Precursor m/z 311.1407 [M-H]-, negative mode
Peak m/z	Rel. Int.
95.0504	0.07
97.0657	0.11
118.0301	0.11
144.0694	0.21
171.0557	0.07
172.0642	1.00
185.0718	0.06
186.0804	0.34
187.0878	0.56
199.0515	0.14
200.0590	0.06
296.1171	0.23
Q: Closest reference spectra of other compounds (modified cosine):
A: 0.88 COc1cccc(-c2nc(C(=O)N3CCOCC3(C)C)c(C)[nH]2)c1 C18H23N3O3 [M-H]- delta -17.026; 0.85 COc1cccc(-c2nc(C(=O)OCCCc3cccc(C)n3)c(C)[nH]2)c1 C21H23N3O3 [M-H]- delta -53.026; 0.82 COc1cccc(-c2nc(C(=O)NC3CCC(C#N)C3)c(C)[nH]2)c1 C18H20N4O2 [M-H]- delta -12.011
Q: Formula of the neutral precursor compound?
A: C18H20N2O3
Q: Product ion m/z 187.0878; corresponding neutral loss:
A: C7H8O2
Q: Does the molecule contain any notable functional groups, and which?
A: ester, methoxy, benzene ring, imidazole
Q: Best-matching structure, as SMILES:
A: COc1cccc(-c2nc(C(=O)OC3(C4CC4)CC3)c(C)[nH]2)c1
Q: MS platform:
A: Bruker timsTOF Pro 2
Q: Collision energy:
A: 40 eV
Q: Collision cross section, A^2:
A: 185.0
